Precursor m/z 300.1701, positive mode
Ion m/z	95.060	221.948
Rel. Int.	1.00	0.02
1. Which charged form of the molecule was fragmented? [M+H]+
2. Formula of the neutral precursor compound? C17H21N3O2
3. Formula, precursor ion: C17H22N3O2+
4. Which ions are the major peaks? 95.060 C5H7N2+
5. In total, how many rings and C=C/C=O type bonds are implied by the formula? 9
6. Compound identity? 8-({[(1-methyl-1H-pyrazol-4-yl)methyl]amino}methyl)-5,6,7,8-tetrahydronaphthalene-2-carboxylic acid
7. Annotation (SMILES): OC(=O)c1ccc2c(c1)C(CNCc1cnn(C)c1)CCC2
8. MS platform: Orbitrap ID-X
9. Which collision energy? NCE 20
